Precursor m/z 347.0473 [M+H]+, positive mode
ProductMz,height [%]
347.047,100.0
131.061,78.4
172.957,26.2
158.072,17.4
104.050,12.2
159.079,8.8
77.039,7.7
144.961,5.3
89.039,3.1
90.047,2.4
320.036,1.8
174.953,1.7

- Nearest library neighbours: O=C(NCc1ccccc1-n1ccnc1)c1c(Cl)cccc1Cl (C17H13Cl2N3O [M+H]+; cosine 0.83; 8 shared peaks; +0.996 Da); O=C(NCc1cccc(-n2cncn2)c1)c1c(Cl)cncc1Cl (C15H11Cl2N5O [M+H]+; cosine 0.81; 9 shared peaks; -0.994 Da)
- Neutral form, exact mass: 346.0388
- Which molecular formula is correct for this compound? C16H12Cl2N4O
- Which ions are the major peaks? 172.957 C7H3Cl2O+; 158.072 C9H8N3+; 144.961 C6H3Cl2+; 104.050 C7H6N+; 89.039 C7H5+; 77.039 C6H5+
- Characteristic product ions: 77.039 = phenyl
- Compute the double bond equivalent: 12
- Output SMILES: O=C(NCc1cccc(-n2cncn2)c1)c1c(Cl)cccc1Cl
- Exam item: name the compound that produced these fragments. 2,6-dichloro-N-{[3-(1H-1,2,4-triazol-1-yl)phenyl]methyl}benzamide
- Instrument: Bruker timsTOF Pro 2
- Collision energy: 20/40/60 eV combined
- Collision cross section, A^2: 180.1
